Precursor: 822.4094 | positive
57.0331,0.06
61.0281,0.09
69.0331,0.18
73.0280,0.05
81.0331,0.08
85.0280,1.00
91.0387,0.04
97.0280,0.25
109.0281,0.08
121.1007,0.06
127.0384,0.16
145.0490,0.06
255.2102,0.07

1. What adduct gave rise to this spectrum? [M+NH4]+
2. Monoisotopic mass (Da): 804.3780
3. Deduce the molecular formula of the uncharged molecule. C38H60O18
4. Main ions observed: 97.0280 C5H5O2+; 85.0280 C4H5O2+; 69.0331 C4H5O+
5. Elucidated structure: C(=O)(O)C1(C)CCCC2(C)C3CCC4(OC5OC(CO)C(O)C(OC6OC(CO)C(O)C(O)C6O)C5OC5OC(CO)C(O)C(O)C5O)CC3(CCC12)CC4=C
6. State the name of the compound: Rebaudioside B
7. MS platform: Orbitrap ID-X
8. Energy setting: 60% (normalized)
